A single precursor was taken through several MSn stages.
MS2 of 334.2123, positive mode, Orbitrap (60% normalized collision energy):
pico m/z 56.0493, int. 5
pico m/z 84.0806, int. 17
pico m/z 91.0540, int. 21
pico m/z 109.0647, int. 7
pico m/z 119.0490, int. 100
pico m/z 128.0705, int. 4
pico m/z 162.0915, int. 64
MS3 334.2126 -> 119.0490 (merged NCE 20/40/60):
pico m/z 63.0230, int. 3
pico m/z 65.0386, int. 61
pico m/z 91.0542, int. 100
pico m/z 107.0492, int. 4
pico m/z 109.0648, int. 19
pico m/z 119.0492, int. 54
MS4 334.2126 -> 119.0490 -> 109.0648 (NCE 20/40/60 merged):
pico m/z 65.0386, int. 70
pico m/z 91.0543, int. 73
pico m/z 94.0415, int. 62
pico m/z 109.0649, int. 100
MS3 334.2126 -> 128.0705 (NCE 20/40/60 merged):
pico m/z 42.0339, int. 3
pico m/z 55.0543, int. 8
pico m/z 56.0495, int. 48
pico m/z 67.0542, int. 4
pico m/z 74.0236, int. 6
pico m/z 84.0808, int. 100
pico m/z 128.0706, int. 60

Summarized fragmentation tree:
C18H28N3O3+ -(C10H21N3O2)-> C8H7O+
C18H28N3O3+ -(C12H18N2O)-> C6H10NO2+
Adduct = [M+H]+
Formula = C18H27N3O3
Smiles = CCOC(=O)N1CCC(NCCNC(=O)c2ccccc2C)CC1
